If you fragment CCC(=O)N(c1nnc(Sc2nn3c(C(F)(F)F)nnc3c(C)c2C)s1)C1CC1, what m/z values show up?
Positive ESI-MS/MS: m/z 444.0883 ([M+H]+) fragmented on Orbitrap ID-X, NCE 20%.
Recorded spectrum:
strong (>30%): 388.062 [C13H13F3N7S2+] 172.000 [C5H6N3S2+] 57.033 [C3H5O+] 161.979 444.088 [C16H17F3N7OS2+] 100.021
medium (5-30%): 152.082 228.026 [C8H10N3OS2+] 217.070 124.087 68.049 [C4H6N+] 200.031 [C7H10N3S2+] 143.994 96.081 [C6H10N+]
weak (<5%): 143.969 345.074
